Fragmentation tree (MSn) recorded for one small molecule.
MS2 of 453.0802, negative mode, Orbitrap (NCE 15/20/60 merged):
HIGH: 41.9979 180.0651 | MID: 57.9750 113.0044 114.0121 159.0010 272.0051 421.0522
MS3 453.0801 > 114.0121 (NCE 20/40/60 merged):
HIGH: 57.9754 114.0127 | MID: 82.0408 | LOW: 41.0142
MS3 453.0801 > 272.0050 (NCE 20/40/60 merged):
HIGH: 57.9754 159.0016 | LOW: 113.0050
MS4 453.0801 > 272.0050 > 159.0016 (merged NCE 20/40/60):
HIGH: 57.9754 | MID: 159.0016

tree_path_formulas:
C20H17N6O3S2- -(C12H15N6O2S2)-> C8H2O-
- Name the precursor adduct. [M-H]-
- Suggest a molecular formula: C20H18N6O3S2
- Annotated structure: COc1cccc(OC)c1C(=O)NC(=S)Nc1cccc(-c2nn3c(C)nnc3s2)c1
